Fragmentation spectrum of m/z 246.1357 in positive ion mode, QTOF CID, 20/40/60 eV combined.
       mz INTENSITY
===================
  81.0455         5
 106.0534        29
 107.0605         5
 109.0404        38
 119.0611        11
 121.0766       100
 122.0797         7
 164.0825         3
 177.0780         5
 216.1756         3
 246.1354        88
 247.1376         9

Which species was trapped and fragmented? [M+H]+. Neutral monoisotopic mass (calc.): 245.1277. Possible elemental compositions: C9H16FN5O2 (-1.5 ppm), C12H15N5O (+3.1 ppm), C11H20ClN3O (-4.4 ppm), C6H17F2N5O3 (-6.2 ppm), C7H15F4N5 (+8.4 ppm); 8 CHNOPSFCl formulas within 10 ppm. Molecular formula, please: C12H15N5O. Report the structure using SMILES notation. Cn1nccc1C(=O)N1CCCC1c1ncc[nH]1.
